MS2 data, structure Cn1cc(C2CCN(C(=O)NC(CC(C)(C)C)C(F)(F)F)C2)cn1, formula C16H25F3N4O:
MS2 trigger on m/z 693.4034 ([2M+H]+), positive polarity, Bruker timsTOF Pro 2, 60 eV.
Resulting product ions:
178.101 = 0.08, 178.097 = 0.59 (C9H12N3O+), 152.119 = 1.00, 135.094 = 0.17, 135.091 = 0.17 (C8H11N2+)
133.078 = 0.05, 123.091 = 0.99 (C7H11N2+)
CCS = 262.5
